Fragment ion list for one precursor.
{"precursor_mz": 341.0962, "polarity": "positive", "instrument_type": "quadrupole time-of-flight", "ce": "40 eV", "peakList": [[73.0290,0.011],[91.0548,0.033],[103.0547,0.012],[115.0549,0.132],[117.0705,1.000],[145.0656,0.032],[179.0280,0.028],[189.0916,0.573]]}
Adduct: [M+H]+
Formula: C18H16N2O3S
Smiles: O=C(OCCn1cnc2ccsc2c1=O)C1(c2ccccc2)CC1
